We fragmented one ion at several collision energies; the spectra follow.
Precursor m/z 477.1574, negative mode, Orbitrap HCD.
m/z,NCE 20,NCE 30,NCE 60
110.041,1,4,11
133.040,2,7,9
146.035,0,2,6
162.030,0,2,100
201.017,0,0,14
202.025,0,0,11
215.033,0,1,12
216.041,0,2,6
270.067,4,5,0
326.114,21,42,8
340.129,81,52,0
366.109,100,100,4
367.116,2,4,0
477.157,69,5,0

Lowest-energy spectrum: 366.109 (C19H16N3O5-) on top. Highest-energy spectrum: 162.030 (C7H4N3O2-) on top.
1. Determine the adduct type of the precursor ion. [M-H]-
2. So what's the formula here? C25H23FN4O5
3. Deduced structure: COc1ccc(CCn2c(=O)c3ncccc3n(CC(=O)Nc3ccc(F)cc3)c2=O)cc1OC
